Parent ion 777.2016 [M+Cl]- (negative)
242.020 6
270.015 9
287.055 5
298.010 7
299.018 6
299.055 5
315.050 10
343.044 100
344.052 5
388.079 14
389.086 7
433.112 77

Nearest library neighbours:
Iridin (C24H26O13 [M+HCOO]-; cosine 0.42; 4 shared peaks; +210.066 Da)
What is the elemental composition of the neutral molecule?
C33H42O19
What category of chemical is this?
Phenylpropanoids and polyketides > Flavonoids > Flavonoid glycosides
Name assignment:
Troxerutin
Resolved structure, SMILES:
CC1OC(OCC2OC(Oc3c(-c4ccc(OCCO)c(OCCO)c4)oc4cc(OCCO)cc(O)c4c3=O)C(O)C(O)C2O)C(O)C(O)C1O
Instrument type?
Orbitrap ID-X
Energy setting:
merged NCE 20/30/60
